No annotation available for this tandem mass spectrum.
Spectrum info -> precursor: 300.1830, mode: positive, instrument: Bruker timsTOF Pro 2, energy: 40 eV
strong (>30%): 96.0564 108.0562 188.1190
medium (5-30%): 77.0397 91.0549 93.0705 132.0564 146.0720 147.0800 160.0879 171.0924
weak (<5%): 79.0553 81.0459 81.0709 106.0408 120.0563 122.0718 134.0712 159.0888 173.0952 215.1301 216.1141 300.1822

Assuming [M+H]+, what neutral mass results? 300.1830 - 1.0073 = 299.1757 Da.
For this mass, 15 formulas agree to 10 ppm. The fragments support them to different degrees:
C13H22FN5O2 -0.1 ppm, 47%
C14H26N3O2P -1.8 ppm, 46%
C16H21N5O +3.7 ppm, 99%
C13H25N5OS -7.5 ppm, 46%
The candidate C16H21N5O wins on explained fragment intensity; error +3.7 ppm, RDBE 9.
Annotated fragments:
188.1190 C11H14N3+, loss of C5H8N2O
132.0564 C7H6N3+, loss of C9H16N2O
108.0562 C5H6N3+, loss of C11H16N2O
96.0564 C4H6N3+, loss of C12H16N2O
93.0705 C7H9+, loss of C9H13N5O
Identification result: rac-3-[(3aR,6aR)-3a-[3-(propan-2-yl)-1,2,4-oxadiazol-5-yl]-octahydrocyclopenta[c]pyrrol-2-yl]pyridazine (C16H21N5O) with SMILES CC(C)c1noc(C23CCCC2CN(c2cccnn2)C3)n1.
